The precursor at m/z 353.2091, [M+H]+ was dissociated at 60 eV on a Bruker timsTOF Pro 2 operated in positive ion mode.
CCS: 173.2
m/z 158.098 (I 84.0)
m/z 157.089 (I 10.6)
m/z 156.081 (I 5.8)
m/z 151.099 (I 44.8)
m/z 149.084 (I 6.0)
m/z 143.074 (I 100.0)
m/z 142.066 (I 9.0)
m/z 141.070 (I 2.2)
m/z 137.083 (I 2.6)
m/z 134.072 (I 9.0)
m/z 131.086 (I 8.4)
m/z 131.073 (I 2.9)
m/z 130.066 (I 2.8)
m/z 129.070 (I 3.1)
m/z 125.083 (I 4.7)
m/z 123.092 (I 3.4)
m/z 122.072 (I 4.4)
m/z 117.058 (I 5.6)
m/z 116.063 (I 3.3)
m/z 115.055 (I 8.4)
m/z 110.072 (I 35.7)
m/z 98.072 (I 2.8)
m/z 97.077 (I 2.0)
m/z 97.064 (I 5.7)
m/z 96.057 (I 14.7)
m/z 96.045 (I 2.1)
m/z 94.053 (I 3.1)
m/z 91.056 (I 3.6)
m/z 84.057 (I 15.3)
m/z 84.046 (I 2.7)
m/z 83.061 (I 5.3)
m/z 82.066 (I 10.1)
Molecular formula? C19H24N6O
Identify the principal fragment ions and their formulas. 158.098 C11H12N+, 157.089 C11H11N+, 151.099 C7H11N4+, 143.074 C10H9N+, 110.072 C5H8N3+, 96.057 C4H6N3+, 84.057 C3H6N3+, 82.066 C5H8N+
Precursor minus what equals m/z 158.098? C8H13N5O
Please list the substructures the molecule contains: amide, tertiary amine, benzene ring, indole
What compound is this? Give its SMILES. Cc1cccc2[nH]cc(CCNC(=O)C3Cn4c(C)nnc4CN3C)c12
